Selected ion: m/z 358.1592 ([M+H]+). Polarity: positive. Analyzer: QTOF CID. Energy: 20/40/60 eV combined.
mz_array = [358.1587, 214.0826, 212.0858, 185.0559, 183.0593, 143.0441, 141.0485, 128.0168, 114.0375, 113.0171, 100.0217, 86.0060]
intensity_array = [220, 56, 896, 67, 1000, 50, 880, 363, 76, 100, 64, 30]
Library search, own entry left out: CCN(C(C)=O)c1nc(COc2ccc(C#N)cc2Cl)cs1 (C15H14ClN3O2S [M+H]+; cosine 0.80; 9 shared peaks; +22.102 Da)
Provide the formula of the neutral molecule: C19H23N3O2S
Write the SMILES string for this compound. CCN(C(C)=O)c1nc(CN2CC=C(c3ccc(O)cc3)CC2)cs1
